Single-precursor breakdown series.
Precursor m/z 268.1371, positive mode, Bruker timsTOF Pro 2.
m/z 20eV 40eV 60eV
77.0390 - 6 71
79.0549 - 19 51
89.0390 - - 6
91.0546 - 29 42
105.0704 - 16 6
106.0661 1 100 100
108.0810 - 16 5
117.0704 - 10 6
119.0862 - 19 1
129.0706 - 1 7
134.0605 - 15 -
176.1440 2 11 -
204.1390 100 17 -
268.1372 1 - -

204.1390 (C13H18NO+) rules the low-energy spectrum, and 106.0661 (C7H8N+) rules the high-energy one.
adduct: [M+H]+
formula: C14H21NO2S
smiles: CCC(CC)C(=O)Nc1cccc(CS(C)=O)c1
name: 2-ethyl-N-[3-(methanesulfinylmethyl)phenyl]butanamide
